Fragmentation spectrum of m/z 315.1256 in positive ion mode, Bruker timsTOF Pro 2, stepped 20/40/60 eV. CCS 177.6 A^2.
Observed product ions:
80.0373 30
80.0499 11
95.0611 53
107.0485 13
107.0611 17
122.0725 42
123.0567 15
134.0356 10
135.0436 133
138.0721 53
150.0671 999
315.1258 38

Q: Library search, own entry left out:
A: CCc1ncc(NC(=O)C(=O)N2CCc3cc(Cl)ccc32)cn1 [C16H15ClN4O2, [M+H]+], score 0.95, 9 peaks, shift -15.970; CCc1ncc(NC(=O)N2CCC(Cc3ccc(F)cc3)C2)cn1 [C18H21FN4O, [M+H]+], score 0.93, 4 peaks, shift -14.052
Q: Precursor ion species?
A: [M+H]+
Q: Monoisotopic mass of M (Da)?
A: 314.1179
Q: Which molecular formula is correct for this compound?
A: C16H15FN4O2
Q: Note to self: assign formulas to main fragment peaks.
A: 138.0721 C8H9FN+
Q: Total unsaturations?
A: 11
Q: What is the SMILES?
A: CCc1ncc(NC(=O)C(=O)N2CCc3cccc(F)c32)cn1
